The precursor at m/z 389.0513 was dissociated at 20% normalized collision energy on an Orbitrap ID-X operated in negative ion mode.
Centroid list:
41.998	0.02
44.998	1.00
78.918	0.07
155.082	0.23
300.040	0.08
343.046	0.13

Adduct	[M+HCOO]-
Formula	C14H18BrFN2O2
Groups	amide; benzene ring; aryl fluoride; aryl bromide
Smiles	Cc1c(Br)cc(F)cc1C(=O)N(CC(N)=O)CC(C)C
Name	2-[1-(3-bromo-5-fluoro-2-methylphenyl)-N-(2-methylpropyl)formamido]acetamide
